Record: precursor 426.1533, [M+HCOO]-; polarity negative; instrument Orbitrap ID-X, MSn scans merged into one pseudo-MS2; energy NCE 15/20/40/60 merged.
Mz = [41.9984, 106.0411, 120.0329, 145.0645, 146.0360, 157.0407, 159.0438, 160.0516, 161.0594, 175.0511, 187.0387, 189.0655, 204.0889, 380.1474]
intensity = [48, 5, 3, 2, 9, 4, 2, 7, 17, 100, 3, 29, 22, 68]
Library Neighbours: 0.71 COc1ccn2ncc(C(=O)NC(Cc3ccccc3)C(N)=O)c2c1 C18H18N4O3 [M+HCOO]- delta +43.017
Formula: C18H19N7O3
Precursor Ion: C19H20N7O5-
Fragments: 380.1474 C18H18N7O3-, 175.0511 C9H7N2O2-, 41.9984 CNO-
Neutral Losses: CH2O2 (formic acid from the adduct) to 380.1474
Diagnostic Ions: 41.9984 = cyanate
Rdbe: 13
Smiles: COc1ccc(NC(=O)NCc2cccc(C(N)=O)c2)cc1-n1nnnc1C
